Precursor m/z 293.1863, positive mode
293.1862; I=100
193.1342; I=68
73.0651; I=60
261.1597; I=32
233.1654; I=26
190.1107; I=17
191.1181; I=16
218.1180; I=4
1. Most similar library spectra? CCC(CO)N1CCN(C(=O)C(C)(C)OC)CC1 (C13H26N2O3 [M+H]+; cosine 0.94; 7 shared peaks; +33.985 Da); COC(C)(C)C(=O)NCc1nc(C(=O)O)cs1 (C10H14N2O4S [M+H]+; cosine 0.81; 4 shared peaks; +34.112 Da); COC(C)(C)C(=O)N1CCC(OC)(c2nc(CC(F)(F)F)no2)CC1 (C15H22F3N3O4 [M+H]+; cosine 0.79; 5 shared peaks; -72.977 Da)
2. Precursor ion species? [M+H]+
3. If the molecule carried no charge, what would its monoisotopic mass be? 292.1787
4. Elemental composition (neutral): C16H24N2O3
5. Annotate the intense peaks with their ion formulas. 261.1597 C15H21N2O2+, 193.1342 C11H17N2O+, 73.0651 C4H9O+
6. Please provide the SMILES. COc1ccccc1N1CCN(C(=O)C(C)(C)OC)CC1
7. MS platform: Bruker timsTOF Pro 2
8. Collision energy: 20 eV
9. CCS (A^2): 172.1
